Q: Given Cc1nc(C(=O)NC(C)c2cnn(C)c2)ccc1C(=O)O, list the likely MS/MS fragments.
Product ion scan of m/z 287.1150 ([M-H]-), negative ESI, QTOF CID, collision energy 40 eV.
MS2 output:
# DOMINANT, >30%
92.0509
# INTERMEDIATE, 5-30%
81.0465,90.0350,135.0564,243.1252
